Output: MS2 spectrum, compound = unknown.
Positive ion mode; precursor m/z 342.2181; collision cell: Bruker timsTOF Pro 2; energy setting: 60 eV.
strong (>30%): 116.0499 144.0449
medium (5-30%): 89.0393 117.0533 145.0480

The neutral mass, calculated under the [M+H]+ assumption, is 342.2181 - 1.0073 = 341.2108 Da.
Even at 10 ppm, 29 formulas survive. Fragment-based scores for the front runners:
C13H27N9S -0.6 ppm, 93%
C20H27N3O2 +1.5 ppm, 97%
C16H23N9 +9.3 ppm, 93%
Fragment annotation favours C20H27N3O2, with a +1.5 ppm error and RDBE of 9.
Observed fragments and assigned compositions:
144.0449 C9H6NO+, loss of C11H22N2O
116.0499 C8H6N+, loss of C12H22N2O2
Fragments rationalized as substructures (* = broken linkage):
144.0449 *C(=O)c1ccc2cc[nH]c2c1
116.0499 *c1ccc2cc[nH]c2c1
It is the C20H27N3O2 compound drawn as CC1CN(CC2CCCO2)CCC1NC(=O)c1ccc2cc[nH]c2c1.
